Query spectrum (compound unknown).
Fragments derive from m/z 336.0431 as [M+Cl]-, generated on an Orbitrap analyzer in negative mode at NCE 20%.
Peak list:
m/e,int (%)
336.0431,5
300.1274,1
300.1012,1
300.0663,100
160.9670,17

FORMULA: C13H17Cl2N3O
SMILES: O=C(Nc1cc(Cl)nc(Cl)c1)NC1CCCCCC1
